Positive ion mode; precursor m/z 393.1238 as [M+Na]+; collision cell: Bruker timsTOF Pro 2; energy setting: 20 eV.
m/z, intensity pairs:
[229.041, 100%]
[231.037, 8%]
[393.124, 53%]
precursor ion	C20H22N2NaO3S+
fragments	229.041 C10H10N2NaOS+
formula	C20H22N2O3S
rdbe	11
groups	ester, benzene ring, thiophene, pyrimidine
smiles	CCC(C(=O)OC(C)c1nc2sc(C)c(C)c2c(=O)[nH]1)c1ccccc1
